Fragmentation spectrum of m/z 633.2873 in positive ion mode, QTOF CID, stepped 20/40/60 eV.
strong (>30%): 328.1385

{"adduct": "[2M+Na]+", "formula": "C14H19N5O3", "fragments": "328.1385 C14H19N5NaO3+"}
